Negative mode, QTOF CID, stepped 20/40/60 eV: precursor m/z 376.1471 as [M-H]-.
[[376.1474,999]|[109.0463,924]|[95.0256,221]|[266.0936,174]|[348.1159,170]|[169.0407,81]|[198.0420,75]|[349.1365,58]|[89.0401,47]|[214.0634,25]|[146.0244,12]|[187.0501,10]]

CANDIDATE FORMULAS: C14H22ClF2N7O (+0.4 ppm), C22H20FN3O2 (+1.1 ppm), C11H29Cl2N7OS (+3.3 ppm), C11H28N3O9P (-5.1 ppm); 98 CHNOPSFCl formulas within 10 ppm
FORMULA: C22H20FN3O2
SMILES: O=C(NC1(Cc2cccc(F)c2)CCC1)c1cccc(Oc2cnccn2)c1
